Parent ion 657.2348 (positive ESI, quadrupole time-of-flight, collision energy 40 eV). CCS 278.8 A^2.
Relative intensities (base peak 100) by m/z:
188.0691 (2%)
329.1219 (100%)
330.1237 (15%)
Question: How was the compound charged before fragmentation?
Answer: [2M+H]+
Question: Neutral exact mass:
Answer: 328.1136
Question: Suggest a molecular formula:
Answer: C17H14F2N4O
